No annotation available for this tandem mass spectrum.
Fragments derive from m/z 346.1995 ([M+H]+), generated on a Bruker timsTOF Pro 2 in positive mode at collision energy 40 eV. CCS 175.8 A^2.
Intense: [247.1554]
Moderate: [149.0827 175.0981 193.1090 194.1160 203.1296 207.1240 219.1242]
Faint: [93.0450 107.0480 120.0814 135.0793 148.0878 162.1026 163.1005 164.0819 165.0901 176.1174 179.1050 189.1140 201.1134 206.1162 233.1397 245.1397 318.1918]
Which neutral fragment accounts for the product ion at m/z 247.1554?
C3H5N3O
Deduce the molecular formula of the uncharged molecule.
C16H23N7O2
Known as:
(1-{1-[2-(morpholin-4-yl)pyrimidin-4-yl]piperidin-3-yl}-1H-1,2,3-triazol-4-yl)methanol
Please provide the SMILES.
OCc1cn(C2CCCN(c3ccnc(N4CCOCC4)n3)C2)nn1
